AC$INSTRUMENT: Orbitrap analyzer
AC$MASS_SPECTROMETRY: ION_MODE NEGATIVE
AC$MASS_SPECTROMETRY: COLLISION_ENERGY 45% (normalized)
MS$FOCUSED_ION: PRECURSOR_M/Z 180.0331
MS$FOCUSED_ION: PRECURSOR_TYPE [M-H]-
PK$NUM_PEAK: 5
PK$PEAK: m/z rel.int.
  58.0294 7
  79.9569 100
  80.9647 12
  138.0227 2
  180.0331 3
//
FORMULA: C5H11NO4S
SMILES: CC(=O)NCCCS(=O)(=O)O
NAME: Acamprosate
